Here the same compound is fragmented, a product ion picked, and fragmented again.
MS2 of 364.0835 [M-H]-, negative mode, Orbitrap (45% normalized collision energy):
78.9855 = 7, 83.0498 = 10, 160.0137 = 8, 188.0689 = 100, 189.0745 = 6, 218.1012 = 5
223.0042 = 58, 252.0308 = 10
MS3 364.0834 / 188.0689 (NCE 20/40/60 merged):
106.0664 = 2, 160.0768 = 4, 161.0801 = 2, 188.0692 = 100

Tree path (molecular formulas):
C15H17F3NO4S-, minus C6H8O4S gives C9H9F3N-
FORMULA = C15H18F3NO4S
SMILES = CS(=O)(=O)c1cc(CNC(=O)C2(O)CCCC2)cc(C(F)(F)F)c1
